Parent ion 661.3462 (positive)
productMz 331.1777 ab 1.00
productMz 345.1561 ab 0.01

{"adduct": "[2M+H]+", "neutral_mass": "330.1692", "formula": "C17H22N4O3", "instrument": "Bruker timsTOF Pro 2", "collision_energy": "20 eV", "ccs": "251.0"}
